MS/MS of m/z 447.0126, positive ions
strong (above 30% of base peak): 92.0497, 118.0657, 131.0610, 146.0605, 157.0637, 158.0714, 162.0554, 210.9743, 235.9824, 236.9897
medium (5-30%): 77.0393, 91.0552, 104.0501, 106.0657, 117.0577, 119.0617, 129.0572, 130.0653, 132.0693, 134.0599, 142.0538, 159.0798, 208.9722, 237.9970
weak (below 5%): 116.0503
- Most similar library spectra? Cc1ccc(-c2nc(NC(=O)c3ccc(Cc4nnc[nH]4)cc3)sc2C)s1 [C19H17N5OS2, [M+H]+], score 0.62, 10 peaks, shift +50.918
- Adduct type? [M+H]+
- Neutral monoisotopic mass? 446.0048
- Predicted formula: C18H15BrN4O3S
- What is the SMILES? O=C1CCc2cc(S(=O)(=O)Nc3c(Br)cnn3-c3ccccc3)ccc2N1
- Instrument: Bruker timsTOF Pro 2
- Collision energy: 60 eV
- CCS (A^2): 192.7
